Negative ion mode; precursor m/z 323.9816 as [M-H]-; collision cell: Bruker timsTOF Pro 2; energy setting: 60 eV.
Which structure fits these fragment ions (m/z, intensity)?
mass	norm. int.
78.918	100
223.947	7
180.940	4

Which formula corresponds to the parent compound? C12H12BrN3OS. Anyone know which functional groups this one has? amide; pyridine; thiazole; aryl bromide. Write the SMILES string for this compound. CCc1nc(NC(=O)c2cncc(Br)c2)sc1C. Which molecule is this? 5-bromo-N-(4-ethyl-5-methyl-1,3-thiazol-2-yl)pyridine-3-carboxamide.
